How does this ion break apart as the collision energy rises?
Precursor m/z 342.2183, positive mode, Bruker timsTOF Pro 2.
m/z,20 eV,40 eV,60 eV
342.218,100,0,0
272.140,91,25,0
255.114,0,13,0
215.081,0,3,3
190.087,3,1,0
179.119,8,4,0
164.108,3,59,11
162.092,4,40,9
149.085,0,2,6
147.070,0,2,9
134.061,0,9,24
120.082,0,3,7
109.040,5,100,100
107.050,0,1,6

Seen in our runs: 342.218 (C20H28N3O2+) tops the low-energy scan, 109.040 (C5H5N2O+) tops the high-energy scan.
1. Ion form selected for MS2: [M+H]+
2. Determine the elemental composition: C20H27N3O2
3. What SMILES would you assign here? CCC(CC)n1ncc(C(=O)N2CC(C)Oc3cc(C)ccc32)c1C
4. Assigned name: 2,7-dimethyl-4-[5-methyl-1-(pentan-3-yl)-1H-pyrazole-4-carbonyl]-3,4-dihydro-2H-1,4-benzoxazine
